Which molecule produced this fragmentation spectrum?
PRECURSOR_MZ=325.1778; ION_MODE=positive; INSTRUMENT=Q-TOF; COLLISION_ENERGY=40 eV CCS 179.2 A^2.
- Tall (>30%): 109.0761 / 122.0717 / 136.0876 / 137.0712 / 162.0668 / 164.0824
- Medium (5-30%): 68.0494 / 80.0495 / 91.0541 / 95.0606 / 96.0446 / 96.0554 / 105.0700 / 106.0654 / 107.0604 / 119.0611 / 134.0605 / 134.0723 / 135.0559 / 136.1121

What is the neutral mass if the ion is [M+H]+? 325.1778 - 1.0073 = 324.1705 Da.
35 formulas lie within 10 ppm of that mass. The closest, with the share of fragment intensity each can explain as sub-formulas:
C14H21FN6O2 -1.5 ppm, 100%
C17H20N6O +2.0 ppm, 100%
C15H25N4O2P -3.1 ppm, 100%
C16H25ClN4O -3.6 ppm, 100%
C14H24N6OS -8.4 ppm, 100%
Candidate C17H20N6O preferred (+2.0 ppm, RDBE 11); candidates such as C14H21FN6O2 achieve the same coverage only with more heteroatom kinds.
So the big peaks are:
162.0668 C8H8N3O+, loss of C9H13N3
106.0654 C7H8N+, loss of C10H13N5O
96.0446 C5H6NO+, loss of C12H15N5
91.0541 C7H7+, loss of C10H14N6O
68.0494 C4H6N+, loss of C13H15N5O
Fragment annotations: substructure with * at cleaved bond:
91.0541 *C1C2C=CC(C2)C1*
So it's Cc1c(C(=O)N2CC3C4C=CC(C4)C3C2)nnn1-c1cnn(C)c1, which fits C17H20N6O.
